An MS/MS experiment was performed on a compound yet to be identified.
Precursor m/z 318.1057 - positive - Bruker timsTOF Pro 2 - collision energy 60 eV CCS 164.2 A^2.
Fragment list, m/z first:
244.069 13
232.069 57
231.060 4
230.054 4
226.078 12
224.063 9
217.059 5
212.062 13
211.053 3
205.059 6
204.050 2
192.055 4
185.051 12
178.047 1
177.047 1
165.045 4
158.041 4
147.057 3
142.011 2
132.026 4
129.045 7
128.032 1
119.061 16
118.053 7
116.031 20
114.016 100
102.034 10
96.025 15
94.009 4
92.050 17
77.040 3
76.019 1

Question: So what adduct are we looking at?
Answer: [M+H]+
Question: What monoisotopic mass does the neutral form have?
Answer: 317.0976
Question: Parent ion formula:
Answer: C16H14F2N3O2+
Question: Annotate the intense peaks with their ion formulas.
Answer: 232.069 C12H8F2N3+; 116.031 C5H4F2N+; 114.016 C5H2F2N+
Question: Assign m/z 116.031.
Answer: C5H4F2N+
Question: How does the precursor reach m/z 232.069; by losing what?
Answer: C4H6O2
Question: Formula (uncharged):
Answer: C16H13F2N3O2
Question: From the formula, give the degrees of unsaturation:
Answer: 11
Question: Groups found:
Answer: amide, lactam, benzene ring, pyridine, aryl fluoride
Question: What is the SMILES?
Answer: c1ccc2c(c1)N(C(=O)c1ncc(F)cc1F)CC(C)C(=O)N2
